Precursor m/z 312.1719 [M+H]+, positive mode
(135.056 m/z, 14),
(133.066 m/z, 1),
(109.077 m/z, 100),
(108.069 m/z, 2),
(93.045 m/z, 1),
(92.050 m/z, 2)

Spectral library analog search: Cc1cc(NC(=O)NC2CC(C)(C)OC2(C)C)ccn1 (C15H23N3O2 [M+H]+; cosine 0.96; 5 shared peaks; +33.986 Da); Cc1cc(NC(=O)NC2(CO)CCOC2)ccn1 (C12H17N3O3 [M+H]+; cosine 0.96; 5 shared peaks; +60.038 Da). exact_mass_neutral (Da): 311.1634. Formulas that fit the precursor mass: C18H21N3O2 (+4.0 ppm), C10H26ClN7S (-4.1 ppm), C8H25N9S2 (-9.0 ppm); 25 CHNOPSFCl formulas within 10 ppm. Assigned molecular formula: C18H21N3O2. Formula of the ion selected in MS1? C18H22N3O2+. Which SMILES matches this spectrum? Cc1cnccc1NC(=O)NCc1ccccc1OC1CCC1. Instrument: Bruker timsTOF Pro 2. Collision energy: 40 eV. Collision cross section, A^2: 180.8.
